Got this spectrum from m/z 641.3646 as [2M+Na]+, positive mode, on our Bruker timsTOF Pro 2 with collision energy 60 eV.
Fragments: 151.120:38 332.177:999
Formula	C16H27N3OS
Smiles	CCN1CCC(NC(=O)Cc2csc(C(C)(C)C)n2)CC1
Name	2-(2-tert-butyl-1,3-thiazol-4-yl)-N-(1-ethylpiperidin-4-yl)acetamide
